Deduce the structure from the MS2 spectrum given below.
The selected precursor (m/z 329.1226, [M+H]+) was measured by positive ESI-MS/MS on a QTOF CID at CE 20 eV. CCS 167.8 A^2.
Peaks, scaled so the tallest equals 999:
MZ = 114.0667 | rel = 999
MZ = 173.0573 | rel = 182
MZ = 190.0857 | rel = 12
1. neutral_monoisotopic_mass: 328.1147
2. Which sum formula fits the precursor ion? C14H16F3N4O2+
3. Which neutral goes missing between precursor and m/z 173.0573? C5H8N4O2
4. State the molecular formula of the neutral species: C14H15F3N4O2
5. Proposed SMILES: Cc1nc(CNC(=O)NCc2ccccc2CC(F)(F)F)no1
6. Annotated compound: 3-[(5-methyl-1,2,4-oxadiazol-3-yl)methyl]-1-{[2-(2,2,2-trifluoroethyl)phenyl]methyl}urea
